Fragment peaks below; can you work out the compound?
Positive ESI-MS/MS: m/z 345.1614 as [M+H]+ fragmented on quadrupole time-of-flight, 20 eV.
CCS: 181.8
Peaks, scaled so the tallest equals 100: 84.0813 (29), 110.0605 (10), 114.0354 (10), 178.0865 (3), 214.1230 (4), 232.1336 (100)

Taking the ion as [M+H]+, the neutral mass is 345.1614 - 1.0073 = 344.1541 Da.
Of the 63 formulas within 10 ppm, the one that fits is C19H21FN2O3 (+1.5 ppm, RDBE 10).
The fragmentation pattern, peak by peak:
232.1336 C14H18NO2+, loss of C5H4FNO
214.1230 C14H16NO+, loss of C5H6FNO2
114.0354 C5H5FNO+, loss of C14H17NO2
110.0605 C6H8NO+, loss of C13H14FNO2
84.0813 C5H10N+, loss of C14H12FNO3; tetrahydropyridinium (piperidine type)
Final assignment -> (2S)-1-{4-[(3-fluoropyridin-2-yl)oxy]piperidin-1-yl}-2-hydroxy-3-phenylpropan-1-one, C19H21FN2O3, O=C(C(O)Cc1ccccc1)N1CCC(Oc2ncccc2F)CC1
